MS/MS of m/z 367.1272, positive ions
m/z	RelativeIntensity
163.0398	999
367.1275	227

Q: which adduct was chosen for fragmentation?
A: [M+H]+
Q: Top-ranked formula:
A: C18H17F3N2O3
Q: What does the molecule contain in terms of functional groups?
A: amide; aniline nitrogen; benzene ring; trifluoromethyl
Q: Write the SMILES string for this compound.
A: CN(C)c1ccc(C(F)(F)F)cc1NC(=O)c1ccc2c(c1)OCCO2
Q: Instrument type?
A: Bruker timsTOF Pro 2
Q: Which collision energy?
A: 20 eV
Q: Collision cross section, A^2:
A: 184.5
